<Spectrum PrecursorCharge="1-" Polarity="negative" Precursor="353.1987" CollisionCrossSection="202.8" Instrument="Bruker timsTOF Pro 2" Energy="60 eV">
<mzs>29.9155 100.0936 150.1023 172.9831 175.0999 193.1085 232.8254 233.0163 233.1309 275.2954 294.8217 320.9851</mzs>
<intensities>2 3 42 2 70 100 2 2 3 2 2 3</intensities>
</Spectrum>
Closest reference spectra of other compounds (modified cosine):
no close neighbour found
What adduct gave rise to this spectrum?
[M-H]-
Proposed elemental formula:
C20H26N4O2
Q: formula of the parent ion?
C20H25N4O2-
Assigned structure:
Cc1ccccc1C(C)CC(=O)N1CCC(c2nc(C(N)=O)c[nH]2)CC1
Name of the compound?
2-{1-[3-(2-methylphenyl)butanoyl]piperidin-4-yl}-1H-imidazole-4-carboxamide
